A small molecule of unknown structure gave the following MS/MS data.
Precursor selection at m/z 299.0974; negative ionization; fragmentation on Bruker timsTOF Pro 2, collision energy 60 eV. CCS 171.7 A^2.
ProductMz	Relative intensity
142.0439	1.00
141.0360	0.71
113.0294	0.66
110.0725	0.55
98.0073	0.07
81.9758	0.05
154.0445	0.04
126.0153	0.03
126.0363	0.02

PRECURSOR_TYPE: [M-H]-. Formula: C15H16N4OS. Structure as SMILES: CC(C)c1nc(SCc2ncc(-c3ccccc3)o2)n[nH]1.
